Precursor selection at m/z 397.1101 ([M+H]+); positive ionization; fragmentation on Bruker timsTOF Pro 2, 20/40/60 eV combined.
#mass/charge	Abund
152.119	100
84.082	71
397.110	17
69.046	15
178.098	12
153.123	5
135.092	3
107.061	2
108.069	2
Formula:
C17H21ClN4O3S
Elucidated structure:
CS(=O)(=O)c1ccc(CNC(=O)N2CCCCC2c2ncc[nH]2)cc1Cl
Which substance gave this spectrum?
N-[(3-chloro-4-methanesulfonylphenyl)methyl]-2-(1H-imidazol-2-yl)piperidine-1-carboxamide
